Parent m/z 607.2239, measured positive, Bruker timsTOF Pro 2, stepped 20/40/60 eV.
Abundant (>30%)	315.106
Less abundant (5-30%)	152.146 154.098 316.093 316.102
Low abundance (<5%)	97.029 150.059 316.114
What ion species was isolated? [2M+Na]+
Which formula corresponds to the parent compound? C13H16N4O4
Identify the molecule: (2R,3S)-2-methyl-3-(3-methyl-1,2,4-oxadiazol-5-yl)-4-(3-methyl-1,2-oxazole-5-carbonyl)morpholine
Please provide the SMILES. Cc1cc(C(=O)N2CCOC(C)C2c2nc(C)no2)on1
